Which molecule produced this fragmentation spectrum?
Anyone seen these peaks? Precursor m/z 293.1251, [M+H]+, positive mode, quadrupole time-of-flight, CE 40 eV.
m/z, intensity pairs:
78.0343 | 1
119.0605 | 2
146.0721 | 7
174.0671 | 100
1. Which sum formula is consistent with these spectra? C13H16N4O4
2. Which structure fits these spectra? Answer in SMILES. Cc1cc(C)n2ncc(C(=O)NC(CO)C(=O)OC)c2n1
